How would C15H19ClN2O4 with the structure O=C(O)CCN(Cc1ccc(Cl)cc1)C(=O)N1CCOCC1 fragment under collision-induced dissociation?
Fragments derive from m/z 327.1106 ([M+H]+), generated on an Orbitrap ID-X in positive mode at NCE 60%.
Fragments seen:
intense (over 30%):
125.0150 [C7H6Cl+]
moderate (5 to 30%):
70.0285 [C3H4NO+],114.0547 [C5H8NO2+]
faint (up to 5%):
89.0383 [C7H5+],42.0337 [C2H4N+]
